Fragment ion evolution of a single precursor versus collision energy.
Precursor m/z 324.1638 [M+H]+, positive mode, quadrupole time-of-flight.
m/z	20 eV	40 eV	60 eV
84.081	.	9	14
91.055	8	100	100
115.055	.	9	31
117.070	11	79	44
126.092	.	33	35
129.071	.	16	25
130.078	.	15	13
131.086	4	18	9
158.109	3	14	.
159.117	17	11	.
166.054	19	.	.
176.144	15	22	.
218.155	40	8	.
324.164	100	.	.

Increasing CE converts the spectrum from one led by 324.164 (C17H26NO3S+) to one led by 91.055 (C7H7+).
{"fragments": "218.155 C14H20NO+, 176.144 C12H18N+, 166.054 C5H12NO3S+, 159.117 C12H15+, 158.109 C12H14+, 131.086 C10H11+, 130.078 C10H10+, 129.071 C10H9+", "formula": "C17H25NO3S", "smiles": "CC(C)S(=O)(=O)CC(=O)N1CCCCC1Cc1ccccc1", "name": "1-(2-benzylpiperidin-1-yl)-2-(propane-2-sulfonyl)ethan-1-one"}
